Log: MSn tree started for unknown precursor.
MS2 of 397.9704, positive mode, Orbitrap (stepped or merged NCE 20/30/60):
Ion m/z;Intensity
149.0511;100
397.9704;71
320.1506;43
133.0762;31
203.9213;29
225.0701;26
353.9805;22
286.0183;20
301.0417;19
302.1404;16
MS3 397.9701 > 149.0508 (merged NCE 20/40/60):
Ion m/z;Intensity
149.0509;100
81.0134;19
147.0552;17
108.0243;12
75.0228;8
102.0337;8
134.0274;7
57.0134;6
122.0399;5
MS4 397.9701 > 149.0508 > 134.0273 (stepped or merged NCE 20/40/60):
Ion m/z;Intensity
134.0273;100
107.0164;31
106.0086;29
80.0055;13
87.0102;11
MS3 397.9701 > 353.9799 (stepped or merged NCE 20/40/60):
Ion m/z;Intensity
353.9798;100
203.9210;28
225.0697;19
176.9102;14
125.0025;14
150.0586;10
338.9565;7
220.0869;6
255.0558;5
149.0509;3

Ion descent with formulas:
C15H11BrClFN3O2+ -(C7H5BrClNO2)-> C8H6FN2+ -(CH3)-> C7H3FN2+
C15H11BrClFN3O2+ -(CO2)-> C14H11BrClFN3+
- The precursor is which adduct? [M+H]+
- Empirical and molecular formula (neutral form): C15H10BrClFN3O2
- Structure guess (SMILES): Cn1cnc2c(F)c(Nc3ccc(Br)cc3Cl)c(C(=O)O)cc21
